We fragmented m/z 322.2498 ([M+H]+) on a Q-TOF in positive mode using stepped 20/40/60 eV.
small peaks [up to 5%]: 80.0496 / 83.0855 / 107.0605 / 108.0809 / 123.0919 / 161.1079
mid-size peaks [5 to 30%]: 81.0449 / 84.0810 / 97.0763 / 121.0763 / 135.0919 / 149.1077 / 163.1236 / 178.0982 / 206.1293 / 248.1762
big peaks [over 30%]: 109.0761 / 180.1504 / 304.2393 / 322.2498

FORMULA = C18H31N3O2
SMILES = CCn1cc(C2CCN(C(=O)CC(O)CC(C)(C)C)CC2)cn1
